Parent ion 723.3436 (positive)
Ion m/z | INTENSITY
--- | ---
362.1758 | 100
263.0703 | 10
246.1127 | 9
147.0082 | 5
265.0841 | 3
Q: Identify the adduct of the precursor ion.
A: [2M+H]+
Q: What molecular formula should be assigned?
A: C23H23NO3
Q: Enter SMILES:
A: Cc1c(-c2ccccc2)oc2c(C(=O)N3CCC(C)CC3)cccc2c1=O
Q: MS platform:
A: Bruker timsTOF Pro 2
Q: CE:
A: 60 eV
Q: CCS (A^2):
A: 259.8
